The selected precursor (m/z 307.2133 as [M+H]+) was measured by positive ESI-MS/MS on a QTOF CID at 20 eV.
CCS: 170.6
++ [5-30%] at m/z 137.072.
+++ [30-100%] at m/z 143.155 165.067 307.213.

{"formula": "C16H26N4O2", "groups": "amide, tertiary amine, piperazine, pyrimidine", "smiles": "Cc1nc(C)c(CC(=O)N2CCN(CC(C)C)CC2)c(=O)[nH]1"}
